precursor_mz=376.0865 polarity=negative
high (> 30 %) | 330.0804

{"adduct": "[M+HCOO]-", "formula": "C17H17NO4S", "fragments": "330.0804 C17H16NO4S-", "smiles": "CC(=O)Nc1ccc(C(=O)CS(=O)(=O)c2ccc(C)cc2)cc1", "name": "N-(4-{2-[(4-methylphenyl)sulfonyl]acetyl}phenyl)acetamide", "instrument": "Orbitrap ID-X", "collision_energy": "NCE 20%"}
